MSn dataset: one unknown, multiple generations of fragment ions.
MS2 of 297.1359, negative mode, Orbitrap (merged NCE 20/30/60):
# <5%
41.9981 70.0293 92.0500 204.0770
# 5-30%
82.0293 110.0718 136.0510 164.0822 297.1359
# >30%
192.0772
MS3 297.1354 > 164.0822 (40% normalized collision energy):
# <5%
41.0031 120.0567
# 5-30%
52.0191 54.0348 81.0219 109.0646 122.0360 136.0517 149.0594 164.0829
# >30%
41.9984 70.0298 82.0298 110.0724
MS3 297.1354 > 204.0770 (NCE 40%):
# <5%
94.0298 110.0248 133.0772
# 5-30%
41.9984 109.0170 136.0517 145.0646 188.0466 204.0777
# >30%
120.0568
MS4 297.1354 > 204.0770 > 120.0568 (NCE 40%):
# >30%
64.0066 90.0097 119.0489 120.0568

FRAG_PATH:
C16H17N4O2- -(C8H7NO)-> C8H10N3O-
C16H17N4O2- -(C6H7N)-> C10H10N3O2- -(C4H4O2)-> C6H6N3-
ADDUCT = [M-H]-
FORMULA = C16H18N4O2
SMILES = Cc1n[nH]c(C)c1NC(=O)C1CC(=O)N(c2ccccc2)C1
